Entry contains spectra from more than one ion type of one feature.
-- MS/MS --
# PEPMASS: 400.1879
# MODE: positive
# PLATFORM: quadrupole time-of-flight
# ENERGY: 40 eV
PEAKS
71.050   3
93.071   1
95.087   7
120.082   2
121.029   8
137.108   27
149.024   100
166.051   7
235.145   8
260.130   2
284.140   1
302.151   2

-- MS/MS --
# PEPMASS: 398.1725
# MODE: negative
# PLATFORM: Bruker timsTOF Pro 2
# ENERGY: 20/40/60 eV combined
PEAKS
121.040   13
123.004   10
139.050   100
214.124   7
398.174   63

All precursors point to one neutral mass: 399.1806 from 400.1879 as [M+H]+; 399.1798 from 398.1725 as [M-H]-.
formula	C21H25N3O5
fragments	from the [M-H]- precursor, 214.124 C14H16NO-; 139.050 C6H7N2O2-; 121.040 C6H5N2O-
smiles	c1ccc(C(=O)NC2(c3noc(C4CCCO4)n3)CCCCCC2)cc1C(=O)O
